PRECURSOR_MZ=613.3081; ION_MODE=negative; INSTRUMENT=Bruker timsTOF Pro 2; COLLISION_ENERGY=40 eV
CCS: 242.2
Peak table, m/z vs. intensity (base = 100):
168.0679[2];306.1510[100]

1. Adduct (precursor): [2M-H]-
2. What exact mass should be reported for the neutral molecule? 307.1584
3. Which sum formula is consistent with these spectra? C17H22FNO3
4. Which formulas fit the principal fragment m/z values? 306.1510 C17H21FNO3-
5. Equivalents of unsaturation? 7
